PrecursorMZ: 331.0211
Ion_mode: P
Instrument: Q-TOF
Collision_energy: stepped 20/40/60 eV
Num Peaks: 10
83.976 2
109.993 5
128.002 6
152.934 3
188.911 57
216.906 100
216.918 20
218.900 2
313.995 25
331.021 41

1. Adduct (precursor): [M+H]+
2. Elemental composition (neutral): C13H16BrClN2O
3. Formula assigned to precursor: C13H17BrClN2O+
4. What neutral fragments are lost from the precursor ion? H3N (ammonia) to 313.995
5. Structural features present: amide, primary amine, benzene ring, piperidine, aryl chloride, aryl bromide
6. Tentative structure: NCC1CCN(C(=O)c2cc(Cl)ccc2Br)CC1
